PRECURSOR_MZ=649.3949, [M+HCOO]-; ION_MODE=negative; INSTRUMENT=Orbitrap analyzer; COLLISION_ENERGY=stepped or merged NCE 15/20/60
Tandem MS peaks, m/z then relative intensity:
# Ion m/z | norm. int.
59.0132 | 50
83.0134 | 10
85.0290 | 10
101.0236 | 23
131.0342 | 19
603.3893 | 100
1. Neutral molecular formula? C35H56O8
2. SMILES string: CC1CCC2(C(=O)O)CCC3(C)C(=CCC4C5(C)CCC(OC6OCC(O)C(O)C6O)C(C)(C)C5CCC43C)C2C1(C)O
3. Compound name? ziyuglycoside II
4. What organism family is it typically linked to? Rosaceae
